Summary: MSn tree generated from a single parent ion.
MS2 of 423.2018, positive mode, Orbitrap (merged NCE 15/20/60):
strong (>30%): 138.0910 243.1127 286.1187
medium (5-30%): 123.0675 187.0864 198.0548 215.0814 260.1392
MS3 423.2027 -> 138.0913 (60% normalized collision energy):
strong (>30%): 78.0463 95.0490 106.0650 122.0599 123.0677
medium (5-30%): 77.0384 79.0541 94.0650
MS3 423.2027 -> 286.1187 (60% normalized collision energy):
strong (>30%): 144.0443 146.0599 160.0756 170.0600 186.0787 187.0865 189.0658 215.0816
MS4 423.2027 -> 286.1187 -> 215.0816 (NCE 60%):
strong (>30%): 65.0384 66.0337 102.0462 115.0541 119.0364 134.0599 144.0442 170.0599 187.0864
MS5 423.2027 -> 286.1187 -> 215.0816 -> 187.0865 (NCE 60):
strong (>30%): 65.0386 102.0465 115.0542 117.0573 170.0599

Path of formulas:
C23H27N4O4+ -(C15H15N3O3)-> C8H12NO+
C23H27N4O4+ -(C8H11NO)-> C15H16N3O3+ -(C3H5NO)-> C12H11N2O2+ -(CO)-> C11H11N2O+
Adduct: [M+H]+
Formula: C23H26N4O4
Smiles: CCOc1ccc(-c2ccc(=O)n(CCNC(=O)Nc3cc(C)ccc3OC)n2)cc1
